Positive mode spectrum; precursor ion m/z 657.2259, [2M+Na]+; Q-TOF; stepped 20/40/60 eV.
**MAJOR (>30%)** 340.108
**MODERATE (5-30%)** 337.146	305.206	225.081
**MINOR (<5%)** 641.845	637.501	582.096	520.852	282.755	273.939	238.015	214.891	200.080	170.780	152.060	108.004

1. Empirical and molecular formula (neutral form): C16H16FN3O3
2. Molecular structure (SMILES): C(=O)(O)c1cn[nH]c1C1CCCCN1C(=O)c1cccc(F)c1
3. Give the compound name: 5-[1-(3-fluorobenzoyl)piperidin-2-yl]-1H-pyrazole-4-carboxylic acid
